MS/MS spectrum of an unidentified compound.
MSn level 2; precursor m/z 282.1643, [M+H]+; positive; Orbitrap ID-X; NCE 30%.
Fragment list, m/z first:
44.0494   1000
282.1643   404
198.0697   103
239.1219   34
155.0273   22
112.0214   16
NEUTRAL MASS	281.1562
PRECURSOR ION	C14H24N3OS+
FRAGMENTS	239.1219 C12H19N2OS+; 198.0697 C8H12N3OS+; 44.0494 C2H6N+
FORMULA	C14H23N3OS
CLASS	Organic oxygen compounds > Organooxygen compounds > Ethers
SMILES	CCCCCCOc1nsnc1C1=CCCN(C)C1
NAME	Xanomeline
